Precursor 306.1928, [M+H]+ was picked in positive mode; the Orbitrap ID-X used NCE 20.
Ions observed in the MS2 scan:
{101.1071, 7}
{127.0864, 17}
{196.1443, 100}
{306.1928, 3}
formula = C15H23N5O2
smiles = Cc1ccc(OC2CCN(C(=O)N3CCN(C)CC3)C2)nn1
